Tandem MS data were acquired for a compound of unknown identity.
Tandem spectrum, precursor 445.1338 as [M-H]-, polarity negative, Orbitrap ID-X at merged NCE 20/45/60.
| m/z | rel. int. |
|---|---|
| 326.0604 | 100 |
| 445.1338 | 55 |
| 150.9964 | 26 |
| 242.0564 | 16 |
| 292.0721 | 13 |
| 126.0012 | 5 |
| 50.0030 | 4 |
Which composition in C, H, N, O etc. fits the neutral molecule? C24H22N4O3S. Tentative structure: O=C(Nc1nc2c(s1)CN(Cc1ccccc1)CC2)c1cccc(N2C(=O)CCC2=O)c1.
